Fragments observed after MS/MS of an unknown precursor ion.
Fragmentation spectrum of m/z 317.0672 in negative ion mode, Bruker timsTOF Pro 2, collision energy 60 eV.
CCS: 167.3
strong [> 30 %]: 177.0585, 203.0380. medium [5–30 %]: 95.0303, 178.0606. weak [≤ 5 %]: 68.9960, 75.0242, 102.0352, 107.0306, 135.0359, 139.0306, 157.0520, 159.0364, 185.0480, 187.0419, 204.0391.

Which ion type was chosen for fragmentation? [M-H]-. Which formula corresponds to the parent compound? C12H10F4N4O2. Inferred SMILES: O=C(COCC(F)(F)F)Nc1nc(-c2ccccc2F)n[nH]1. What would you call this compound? N-[3-(2-fluorophenyl)-1H-1,2,4-triazol-5-yl]-2-(2,2,2-trifluoroethoxy)acetamide.
